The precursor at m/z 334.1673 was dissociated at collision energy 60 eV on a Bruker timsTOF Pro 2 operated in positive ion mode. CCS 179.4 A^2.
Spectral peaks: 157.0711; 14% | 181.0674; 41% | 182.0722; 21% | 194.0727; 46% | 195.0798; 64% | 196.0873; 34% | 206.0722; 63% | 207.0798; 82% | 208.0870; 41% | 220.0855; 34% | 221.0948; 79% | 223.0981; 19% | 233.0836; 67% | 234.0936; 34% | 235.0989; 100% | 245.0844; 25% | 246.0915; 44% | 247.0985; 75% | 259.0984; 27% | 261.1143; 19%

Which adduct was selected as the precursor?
[M+H]+
Which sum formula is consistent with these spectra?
C19H19N5O
What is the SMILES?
CNC(=O)C1CCCN1c1cc(C)c(C#N)c2nc3ccccc3n12
